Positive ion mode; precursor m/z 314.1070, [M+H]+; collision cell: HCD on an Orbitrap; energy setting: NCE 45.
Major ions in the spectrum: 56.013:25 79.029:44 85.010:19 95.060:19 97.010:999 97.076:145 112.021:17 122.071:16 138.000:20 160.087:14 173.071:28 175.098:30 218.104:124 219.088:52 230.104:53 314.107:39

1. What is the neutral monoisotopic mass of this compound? 313.0997
2. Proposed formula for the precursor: C15H16N5OS+
3. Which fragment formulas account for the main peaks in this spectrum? 230.104 C11H12N5O+; 218.104 C10H12N5O+; 97.076 C5H9N2+; 97.010 C5H5S+; 79.029 C4H3N2+
4. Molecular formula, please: C15H15N5OS
5. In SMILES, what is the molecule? Cc1cc(C)n(-c2ccc(C(=O)NCc3cccs3)nn2)n1
